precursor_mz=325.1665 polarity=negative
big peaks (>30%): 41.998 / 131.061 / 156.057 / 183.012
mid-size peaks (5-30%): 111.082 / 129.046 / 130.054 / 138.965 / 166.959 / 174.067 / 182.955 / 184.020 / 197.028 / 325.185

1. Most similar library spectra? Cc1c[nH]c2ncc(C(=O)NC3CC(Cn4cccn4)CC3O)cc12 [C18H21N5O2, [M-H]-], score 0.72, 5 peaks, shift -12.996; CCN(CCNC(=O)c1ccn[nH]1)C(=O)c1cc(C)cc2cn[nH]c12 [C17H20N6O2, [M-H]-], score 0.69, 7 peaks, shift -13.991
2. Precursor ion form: [M-H]-
3. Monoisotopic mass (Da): 326.1743
4. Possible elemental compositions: C10H26N6O4S (+0.5 ppm), C18H22N4O2 (-1.5 ppm), C10H24ClFN8O (-2.4 ppm), C13H22F4N4O (+2.5 ppm), C17H26O6 (+2.6 ppm); 17 CHNOPSFCl formulas within 5 ppm
5. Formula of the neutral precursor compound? C18H22N4O2
6. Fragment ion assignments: 174.067 C9H8N3O-; 156.057 C9H6N3-; 131.061 C8H7N2-; 129.046 C8H5N2-; 41.998 CNO-
7. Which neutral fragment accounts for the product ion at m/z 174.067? C9H13NO
8. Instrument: Orbitrap ID-X
9. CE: 60% (normalized)
